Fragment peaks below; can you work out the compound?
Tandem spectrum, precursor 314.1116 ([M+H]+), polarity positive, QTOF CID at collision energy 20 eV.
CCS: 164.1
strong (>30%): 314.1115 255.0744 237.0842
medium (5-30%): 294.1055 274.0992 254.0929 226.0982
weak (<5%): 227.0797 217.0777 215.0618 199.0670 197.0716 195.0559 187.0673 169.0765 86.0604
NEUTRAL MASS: 313.1038
FRAGMENTS: 294.1055 C14H14F2N3O2+; 274.0992 C14H13FN3O2+; 255.0744 C12H10F3N2O+; 254.0929 C14H12N3O2+; 169.0765 C11H9N2+
FORMULA: C14H14F3N3O2
RDBE: 8
GROUPS: amide; aniline nitrogen; nitrile; benzene ring; morpholine; trifluoromethyl
SMILES: CNC(=O)C1CN(c2cc(C#N)ccc2C(F)(F)F)CCO1
